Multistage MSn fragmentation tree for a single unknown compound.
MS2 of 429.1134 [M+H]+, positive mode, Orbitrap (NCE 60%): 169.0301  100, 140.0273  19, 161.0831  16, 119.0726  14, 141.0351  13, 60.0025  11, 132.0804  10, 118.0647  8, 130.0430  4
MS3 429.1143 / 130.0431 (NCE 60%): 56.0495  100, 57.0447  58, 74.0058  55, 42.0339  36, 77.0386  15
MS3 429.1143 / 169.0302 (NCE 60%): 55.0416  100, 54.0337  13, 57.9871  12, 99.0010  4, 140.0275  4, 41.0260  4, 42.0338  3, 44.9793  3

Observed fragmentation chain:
C21H22ClN4O2S+, minus C17H14ClNO2 gives C4H8N3S+
- Which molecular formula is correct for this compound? C21H21ClN4O2S
- Structure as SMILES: Cc1cc(OCc2nnc(SCC(=O)N3CCc4ccccc43)n2C)ccc1Cl
